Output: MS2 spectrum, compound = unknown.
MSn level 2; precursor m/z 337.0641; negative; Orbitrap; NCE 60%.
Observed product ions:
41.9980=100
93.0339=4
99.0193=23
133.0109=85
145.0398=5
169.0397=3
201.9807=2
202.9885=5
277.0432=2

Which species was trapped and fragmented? [M-H]-. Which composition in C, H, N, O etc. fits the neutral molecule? C18H14N2O3S. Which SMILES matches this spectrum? COC(=O)Nc1nc(-c2ccccc2)c(C(=O)c2ccccc2)s1.
